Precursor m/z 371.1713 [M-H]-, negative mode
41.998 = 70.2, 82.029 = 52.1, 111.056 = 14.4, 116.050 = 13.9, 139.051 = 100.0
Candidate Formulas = C19H27ClF2N2O (+1.6 ppm), C19H24N4O4 (-3.2 ppm), C16H33FO4S2 (-5.0 ppm); 36 CHNOPSFCl formulas within 5 ppm
Formula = C19H24N4O4
Precursor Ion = C19H23N4O4-
Fragments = 139.051 C6H7N2O2-; 116.050 C8H6N-; 111.056 C5H7N2O-; 41.998 CNO-
Diagnostic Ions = 41.998 = cyanate
Smiles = CC(C)C(NC(=O)c1ccccc1)C(=O)NCc1cc(=O)n(C)c(=O)n1C
Instrument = Orbitrap ID-X
Collision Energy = 60% (normalized)
